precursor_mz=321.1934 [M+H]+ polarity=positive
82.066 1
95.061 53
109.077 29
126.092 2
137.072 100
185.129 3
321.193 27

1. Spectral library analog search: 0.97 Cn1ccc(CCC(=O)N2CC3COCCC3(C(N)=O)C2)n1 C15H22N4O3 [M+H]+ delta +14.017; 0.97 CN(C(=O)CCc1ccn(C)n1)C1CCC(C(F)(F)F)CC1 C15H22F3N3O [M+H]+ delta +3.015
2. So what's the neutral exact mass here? 320.1848
3. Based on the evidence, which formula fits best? C16H24N4O3
4. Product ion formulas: 185.129 C9H17N2O2+, 137.072 C7H9N2O+, 109.077 C6H9N2+, 95.061 C5H7N2+
5. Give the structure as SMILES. CNC(=O)C12CCOCC1CN(C(=O)CCc1ccn(C)n1)C2
6. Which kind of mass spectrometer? Bruker timsTOF Pro 2
7. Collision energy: 20/40/60 eV combined
